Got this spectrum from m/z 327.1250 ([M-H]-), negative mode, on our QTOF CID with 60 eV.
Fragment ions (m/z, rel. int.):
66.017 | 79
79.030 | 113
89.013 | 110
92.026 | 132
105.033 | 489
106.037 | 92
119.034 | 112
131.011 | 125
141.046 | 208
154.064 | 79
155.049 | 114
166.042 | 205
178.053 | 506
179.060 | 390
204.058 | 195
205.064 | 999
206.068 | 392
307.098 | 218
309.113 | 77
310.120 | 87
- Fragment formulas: 310.120 C20H14N4-; 309.113 C20H13N4-; 179.060 C12H7N2-; 178.053 C12H6N2-; 105.033 C7H5O-
- Losses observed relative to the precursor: H2O (water) to 309.113
- From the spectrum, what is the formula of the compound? C20H16N4O
- Compute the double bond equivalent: 15
- Substructures: amide, benzene ring, imidazole, pyrimidine
- What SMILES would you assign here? Cc1ccc(C(=O)Nc2c(-c3ccccc3)nc3ncccn23)cc1
